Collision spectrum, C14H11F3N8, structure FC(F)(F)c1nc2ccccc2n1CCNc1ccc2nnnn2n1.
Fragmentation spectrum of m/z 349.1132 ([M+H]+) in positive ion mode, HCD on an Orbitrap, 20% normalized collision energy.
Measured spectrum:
Product m/z, Abund, Annotation
55.0292, 11, 
57.0448, 2, 
79.0291, 17, 
80.0495, 18, 
81.0448, 53, 
106.0401, 4, 
107.0605, 3, 
108.0557, 5, 
132.0810, 4, 
135.0667, 74, 
163.0730, 100, 
186.0403, 3, C8H5F3N2+
187.0482, 9, C8H6F3N2+
201.0639, 2, C9H8F3N2+
212.0561, 2, C10H7F3N2+
213.0638, 4, C10H8F3N2+
223.0984, 5, 
224.1060, 46, 
